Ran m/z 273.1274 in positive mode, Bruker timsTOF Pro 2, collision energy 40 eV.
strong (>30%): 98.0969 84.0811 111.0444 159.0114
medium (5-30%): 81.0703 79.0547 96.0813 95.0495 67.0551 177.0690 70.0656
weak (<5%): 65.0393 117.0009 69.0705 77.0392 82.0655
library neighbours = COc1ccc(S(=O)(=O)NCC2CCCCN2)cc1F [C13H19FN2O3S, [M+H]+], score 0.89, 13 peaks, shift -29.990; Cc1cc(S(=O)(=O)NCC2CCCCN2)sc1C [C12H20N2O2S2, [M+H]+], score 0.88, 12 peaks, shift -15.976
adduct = [M+H]+
formula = C12H20N2O3S
diagnostic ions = 84.0811 = tetrahydropyridinium (piperidine type)
smiles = Cc1cc(S(=O)(=O)NCC2CCCCN2)c(C)o1
